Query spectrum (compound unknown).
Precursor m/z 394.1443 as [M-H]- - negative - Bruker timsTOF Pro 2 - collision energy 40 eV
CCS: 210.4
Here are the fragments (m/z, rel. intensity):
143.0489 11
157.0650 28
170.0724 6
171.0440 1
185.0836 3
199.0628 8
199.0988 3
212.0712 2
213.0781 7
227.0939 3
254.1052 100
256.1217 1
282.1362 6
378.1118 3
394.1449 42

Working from [M-H]-: M = 394.1443 + 1.0073 = 395.1516 Da.
Elemental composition C21H22ClN5O (+0.7 ppm, RDBE 13), picked from 117 formulas within 10 ppm.
Product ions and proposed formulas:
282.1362 C15H16N5O-, loss of C6H5Cl
254.1052 C13H12N5O-, loss of C8H9Cl
213.0781 C11H9N4O-, loss of C10H12ClN
199.0988 C11H11N4-, loss of C10H10ClNO
199.0628 C10H7N4O-, loss of C11H14ClN
157.0650 C11H9O-, loss of C10H12ClN5
143.0489 C10H7O-, loss of C11H14ClN5
Interpreted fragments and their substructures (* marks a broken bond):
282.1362 *C(C)N1CCN(C(=O)c2ccc(-c3ncn[nH]3)cc2)CC1
254.1052 *N1CCN(C(=O)c2ccc(-c3ncn[nH]3)cc2)CC1
Spectrum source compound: CC(c1ccccc1Cl)N1CCN(C(=O)c2ccc(-c3ncn[nH]3)cc2)CC1, C21H22ClN5O.
